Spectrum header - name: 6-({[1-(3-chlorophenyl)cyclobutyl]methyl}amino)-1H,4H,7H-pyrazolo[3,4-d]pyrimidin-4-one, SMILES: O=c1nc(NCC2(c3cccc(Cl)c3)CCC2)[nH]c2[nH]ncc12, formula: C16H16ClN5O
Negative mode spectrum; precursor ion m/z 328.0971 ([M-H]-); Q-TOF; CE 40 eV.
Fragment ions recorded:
strong (>30%): 191.038 162.042 [C6H4N5O-] 300.066 [C14H11ClN5O-]
medium (5-30%): 133.016 [C5HN4O-] 165.048 [C10H10Cl-] 328.098 [C16H15ClN5O-]
weak (<5%): 135.032 [C5H3N4O-] 164.056 [C6H6N5O-] 219.070 257.061
Collision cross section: 181.8
